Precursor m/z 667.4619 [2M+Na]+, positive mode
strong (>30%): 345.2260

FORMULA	C17H30N4O2
SMILES	CCOCC1CCCN(C(=O)NC(C)Cn2nc(C)cc2C)C1
INSTRUMENT	Bruker timsTOF Pro 2
COLLISION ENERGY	40 eV
CCS	263.1
